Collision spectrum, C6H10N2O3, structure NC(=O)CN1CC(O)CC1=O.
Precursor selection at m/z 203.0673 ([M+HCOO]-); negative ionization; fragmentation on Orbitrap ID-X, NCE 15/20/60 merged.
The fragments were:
|Peak|Ion m/z|relative abundance|
|---:|---:|---:|
|1|44.9977|1.00|
|2|139.0505|0.06|
|3|157.0610|0.07|
